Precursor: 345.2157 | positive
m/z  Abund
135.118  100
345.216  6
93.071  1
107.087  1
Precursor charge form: [M+H]+. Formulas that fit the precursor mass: C14H29N6O2P (-1.6 ppm), C18H27F3N2O (+2.5 ppm), C17H32ClF3O (-2.8 ppm), C17H29FN2O4 (-7.9 ppm); 28 CHNOPSFCl formulas within 10 ppm. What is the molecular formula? C18H27F3N2O. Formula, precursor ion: C18H28F3N2O+. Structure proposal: NCC1CN(C(=O)C23CC4CC(CC(C4)C2)C3)CCC1C(F)(F)F. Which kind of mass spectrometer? Bruker timsTOF Pro 2. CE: 40 eV. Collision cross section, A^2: 180.4.
